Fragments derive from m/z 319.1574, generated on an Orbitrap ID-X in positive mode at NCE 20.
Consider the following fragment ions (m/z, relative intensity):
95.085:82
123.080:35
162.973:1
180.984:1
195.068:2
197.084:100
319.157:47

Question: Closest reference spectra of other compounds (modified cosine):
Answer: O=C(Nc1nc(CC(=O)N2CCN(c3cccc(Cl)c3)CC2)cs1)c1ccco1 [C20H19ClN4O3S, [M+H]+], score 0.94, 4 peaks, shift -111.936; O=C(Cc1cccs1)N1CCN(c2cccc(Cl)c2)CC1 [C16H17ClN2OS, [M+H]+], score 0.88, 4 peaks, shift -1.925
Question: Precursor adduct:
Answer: [M+H]+
Question: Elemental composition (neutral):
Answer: C18H23ClN2O
Question: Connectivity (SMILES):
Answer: O=C(C1CC2CCC1C2)N1CCN(c2cccc(Cl)c2)CC1
Question: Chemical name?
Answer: 1-(bicyclo[2.2.1]hept-2-ylcarbonyl)-4-(3-chlorophenyl)piperazine
